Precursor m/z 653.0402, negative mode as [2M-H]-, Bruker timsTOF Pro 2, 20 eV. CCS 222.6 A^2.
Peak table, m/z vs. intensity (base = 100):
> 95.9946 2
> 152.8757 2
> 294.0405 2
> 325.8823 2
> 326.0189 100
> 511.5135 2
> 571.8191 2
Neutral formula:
C13H13NO5S2
Inferred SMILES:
O=C(O)C(Cc1ccc(O)cc1)NS(=O)(=O)c1ccsc1
